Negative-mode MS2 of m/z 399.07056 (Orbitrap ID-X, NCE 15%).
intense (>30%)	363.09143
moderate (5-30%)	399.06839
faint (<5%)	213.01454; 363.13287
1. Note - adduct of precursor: [M+Cl]-
2. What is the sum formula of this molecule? C16H14F6N2O
3. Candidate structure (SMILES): O=C(NCCCn1cccc1)c1cc(C(F)(F)F)cc(C(F)(F)F)c1
